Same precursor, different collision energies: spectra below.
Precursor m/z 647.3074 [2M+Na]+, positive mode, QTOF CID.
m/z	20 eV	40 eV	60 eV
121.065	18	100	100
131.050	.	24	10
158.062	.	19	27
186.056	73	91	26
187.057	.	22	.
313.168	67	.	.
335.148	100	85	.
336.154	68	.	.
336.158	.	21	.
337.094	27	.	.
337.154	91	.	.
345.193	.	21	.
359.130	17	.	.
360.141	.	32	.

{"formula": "C17H20N4O2", "smiles": "CC(C)n1cc(NC(=O)N(C)Cc2cc3ccccc3o2)cn1"}
